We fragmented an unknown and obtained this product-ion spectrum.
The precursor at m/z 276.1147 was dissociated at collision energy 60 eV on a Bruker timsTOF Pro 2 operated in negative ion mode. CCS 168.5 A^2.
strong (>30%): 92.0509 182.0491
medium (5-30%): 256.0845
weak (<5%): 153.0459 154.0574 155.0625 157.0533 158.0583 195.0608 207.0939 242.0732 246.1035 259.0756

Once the [M-H]- adduct is accounted for, M = 276.1147 + 1.0073 = 277.1220 Da.
Formula: C17H15N3O, +1.7 ppm, RDBE 12 (one of 18 candidates at 10 ppm).
Fragment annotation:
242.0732 C16H8N3-, loss of CH6O
92.0509 C6H6N-, loss of C11H8N2O
Parts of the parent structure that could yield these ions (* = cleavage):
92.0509 *c1ccc(C)nc1
Output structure Cc1ccc(C(=O)Nc2ccc(C)c3ncccc23)cn1, formula C17H15N3O.
